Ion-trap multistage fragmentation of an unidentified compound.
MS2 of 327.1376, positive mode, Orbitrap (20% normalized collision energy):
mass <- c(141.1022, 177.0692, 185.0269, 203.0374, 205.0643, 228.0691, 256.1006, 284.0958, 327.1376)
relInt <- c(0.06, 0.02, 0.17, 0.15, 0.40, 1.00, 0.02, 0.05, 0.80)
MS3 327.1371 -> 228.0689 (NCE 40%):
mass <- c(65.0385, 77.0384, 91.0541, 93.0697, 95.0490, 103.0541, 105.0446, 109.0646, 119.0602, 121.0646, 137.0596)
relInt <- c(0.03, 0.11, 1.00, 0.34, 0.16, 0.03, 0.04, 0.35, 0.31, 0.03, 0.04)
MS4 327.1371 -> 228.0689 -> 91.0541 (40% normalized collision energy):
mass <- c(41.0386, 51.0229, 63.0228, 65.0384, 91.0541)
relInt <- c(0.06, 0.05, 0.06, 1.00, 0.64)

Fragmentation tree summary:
C15H23N2O4S+ -(C5H9NO)-> C10H14NO3S+ -(C3H7NO3S)-> C7H7+
1. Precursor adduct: [M+H]+
2. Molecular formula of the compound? C15H22N2O4S
3. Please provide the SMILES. COc1ccc(C)cc1S(=O)(=O)N(C)CC(=O)N1CCCC1
